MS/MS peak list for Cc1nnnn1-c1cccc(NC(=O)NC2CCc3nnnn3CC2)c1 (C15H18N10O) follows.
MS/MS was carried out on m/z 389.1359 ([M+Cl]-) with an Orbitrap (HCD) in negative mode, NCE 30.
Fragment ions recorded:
353.1587:8 = C15H17N10O-
178.0727:2 = C7H8N5O-
174.0777:100 = C8H8N5-
152.0936:11 = C6H10N5-
